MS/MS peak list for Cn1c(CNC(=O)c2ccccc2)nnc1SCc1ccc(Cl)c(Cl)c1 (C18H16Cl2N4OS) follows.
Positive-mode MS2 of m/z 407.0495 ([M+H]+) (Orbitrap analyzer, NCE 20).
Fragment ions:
strong (>30%): 407.0490 [C18H17Cl2N4OS+] 105.0333 [C7H5O+] 158.9762 [C7H5Cl2+]
medium (5-30%): 285.9969 [C11H10Cl2N3S+]
